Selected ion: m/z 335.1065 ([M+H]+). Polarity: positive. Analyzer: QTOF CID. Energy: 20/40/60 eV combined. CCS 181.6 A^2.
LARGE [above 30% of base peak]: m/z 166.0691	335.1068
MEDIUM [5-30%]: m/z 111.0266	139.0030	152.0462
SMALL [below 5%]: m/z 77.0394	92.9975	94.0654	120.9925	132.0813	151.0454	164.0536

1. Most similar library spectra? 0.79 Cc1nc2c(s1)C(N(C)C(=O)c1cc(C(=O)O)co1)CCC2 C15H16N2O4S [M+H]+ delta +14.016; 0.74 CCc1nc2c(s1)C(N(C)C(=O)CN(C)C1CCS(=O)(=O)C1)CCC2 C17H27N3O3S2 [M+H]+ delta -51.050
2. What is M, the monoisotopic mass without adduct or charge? 334.0987
3. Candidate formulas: C16H15F5O2 (0.0 ppm), C15H16FN4O2P (-0.8 ppm), C16H18N2O4S (+1.5 ppm), C12H17F2N4O3P (-4.2 ppm), C15H21Cl2FN2O (-6.8 ppm); 85 CHNOPSFCl formulas within 10 ppm
4. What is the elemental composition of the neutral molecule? C16H18N2O4S
5. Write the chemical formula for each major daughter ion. 166.0691 C9H12NS+, 139.0030 C6H3O4+, 111.0266 C6H7S+, 92.9975 C5HO2+
6. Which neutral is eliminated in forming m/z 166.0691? C7H7NO4
7. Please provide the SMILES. CCc1nc2c(s1)C(N(C)C(=O)c1cc(C(=O)O)co1)CCC2
